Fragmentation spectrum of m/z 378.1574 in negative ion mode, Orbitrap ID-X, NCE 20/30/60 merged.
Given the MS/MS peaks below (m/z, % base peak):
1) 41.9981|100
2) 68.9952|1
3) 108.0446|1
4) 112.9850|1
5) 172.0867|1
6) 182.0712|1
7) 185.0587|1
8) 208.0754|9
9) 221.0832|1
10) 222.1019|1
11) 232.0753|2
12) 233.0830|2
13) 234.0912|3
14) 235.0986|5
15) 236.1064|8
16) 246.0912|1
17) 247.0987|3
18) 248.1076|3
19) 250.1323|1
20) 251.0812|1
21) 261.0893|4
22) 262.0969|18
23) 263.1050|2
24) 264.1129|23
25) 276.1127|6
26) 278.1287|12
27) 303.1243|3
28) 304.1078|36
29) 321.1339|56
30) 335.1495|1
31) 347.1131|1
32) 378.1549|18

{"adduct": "[M-H]-", "formula": "C20H21N5O3", "smiles": "CNC(=O)NC(=O)Cn1c2c(c(=O)n3nc(-c4cccc(C)c4)cc13)CCC2"}
